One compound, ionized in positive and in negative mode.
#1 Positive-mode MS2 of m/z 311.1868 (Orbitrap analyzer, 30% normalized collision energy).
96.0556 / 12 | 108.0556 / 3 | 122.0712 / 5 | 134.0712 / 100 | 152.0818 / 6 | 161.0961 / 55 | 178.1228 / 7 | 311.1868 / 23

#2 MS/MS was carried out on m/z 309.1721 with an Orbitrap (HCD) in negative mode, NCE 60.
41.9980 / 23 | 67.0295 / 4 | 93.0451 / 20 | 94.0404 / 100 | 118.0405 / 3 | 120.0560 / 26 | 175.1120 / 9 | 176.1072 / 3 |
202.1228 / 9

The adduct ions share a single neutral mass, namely 310.1795 from 311.1868 as [M+H]+; 310.1794 from 309.1721 as [M-H]-.
What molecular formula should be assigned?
C18H22N4O
Which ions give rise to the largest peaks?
from the [M-H]- precursor, 202.1228 C13H16NO-, 175.1120 C12H15O-, 93.0451 C5H5N2-, 67.0295 C3H3N2-, 41.9980 CNO-
Compound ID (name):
N-[1-(4-tert-butylbenzoyl)azetidin-3-yl]pyrimidin-4-amine
What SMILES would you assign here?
CC(C)(C)c1ccc(C(=O)N2CC(Nc3ccncn3)C2)cc1
